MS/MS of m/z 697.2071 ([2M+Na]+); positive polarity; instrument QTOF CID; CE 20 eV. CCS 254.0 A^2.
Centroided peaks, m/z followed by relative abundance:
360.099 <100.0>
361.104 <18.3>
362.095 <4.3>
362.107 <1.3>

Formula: C15H19N3O4S
Rdbe: 8
